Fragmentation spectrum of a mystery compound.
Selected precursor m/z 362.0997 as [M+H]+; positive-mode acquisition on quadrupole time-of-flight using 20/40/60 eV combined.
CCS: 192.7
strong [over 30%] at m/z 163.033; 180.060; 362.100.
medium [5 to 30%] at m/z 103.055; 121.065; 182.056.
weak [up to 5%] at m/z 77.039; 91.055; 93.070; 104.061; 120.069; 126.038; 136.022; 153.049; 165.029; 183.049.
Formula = C17H19N3O2S2
Smiles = Cc1sc2ncnc(NC(C)c3ccc(S(C)(=O)=O)cc3)c2c1C
